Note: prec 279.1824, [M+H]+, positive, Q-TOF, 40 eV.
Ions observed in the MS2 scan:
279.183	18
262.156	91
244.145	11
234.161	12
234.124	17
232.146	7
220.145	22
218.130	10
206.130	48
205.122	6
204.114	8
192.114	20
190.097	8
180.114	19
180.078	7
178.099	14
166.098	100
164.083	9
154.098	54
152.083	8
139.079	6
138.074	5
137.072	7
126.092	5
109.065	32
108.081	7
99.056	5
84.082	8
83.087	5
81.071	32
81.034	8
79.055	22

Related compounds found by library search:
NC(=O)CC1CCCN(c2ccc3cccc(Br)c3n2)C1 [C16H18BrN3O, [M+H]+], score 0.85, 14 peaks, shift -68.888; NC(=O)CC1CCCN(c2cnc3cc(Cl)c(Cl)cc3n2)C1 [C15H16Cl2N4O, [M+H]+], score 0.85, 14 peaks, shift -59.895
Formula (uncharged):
C14H22N4O2
Product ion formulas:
262.156 C14H20N3O2+, 166.098 C8H12N3O+, 154.098 C7H12N3O+
Proposed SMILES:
C1CCC(CC(N)=O)CN1c1nc(C)nc(OC)c1C
Record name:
2-[1-(6-methoxy-2,5-dimethylpyrimidin-4-yl)piperidin-3-yl]acetamide
